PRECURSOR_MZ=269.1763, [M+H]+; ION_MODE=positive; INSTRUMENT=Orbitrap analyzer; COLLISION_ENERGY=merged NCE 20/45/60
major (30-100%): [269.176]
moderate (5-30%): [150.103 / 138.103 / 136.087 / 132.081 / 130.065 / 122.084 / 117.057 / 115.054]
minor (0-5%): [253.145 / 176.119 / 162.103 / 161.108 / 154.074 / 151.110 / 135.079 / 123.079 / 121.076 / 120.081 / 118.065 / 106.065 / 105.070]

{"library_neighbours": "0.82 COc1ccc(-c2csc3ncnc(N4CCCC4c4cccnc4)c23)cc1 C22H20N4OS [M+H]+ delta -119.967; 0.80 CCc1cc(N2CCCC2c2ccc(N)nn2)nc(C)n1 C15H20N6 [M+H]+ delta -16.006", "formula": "C16H20N4", "smiles": "CC(C)c1cc(N2CCCC2c2cccnc2)ncn1"}
